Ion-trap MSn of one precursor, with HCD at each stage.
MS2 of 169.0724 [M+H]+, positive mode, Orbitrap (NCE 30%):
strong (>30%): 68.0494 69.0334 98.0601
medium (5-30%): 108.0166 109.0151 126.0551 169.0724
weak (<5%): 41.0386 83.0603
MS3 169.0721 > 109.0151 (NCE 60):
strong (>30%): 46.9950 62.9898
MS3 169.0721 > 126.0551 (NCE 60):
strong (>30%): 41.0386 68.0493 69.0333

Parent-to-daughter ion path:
C6H9N4O2+ -(C3H8O)-> C3HN4O+
C6H9N4O2+ -(HN3)-> C6H8NO2+
Best-fit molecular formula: C6H8N4O2. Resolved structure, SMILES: O=C(O)Cn1nnnc1C1CC1. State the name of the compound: 2-(5-cyclopropyl-1H-1,2,3,4-tetrazol-1-yl)acetic acid.
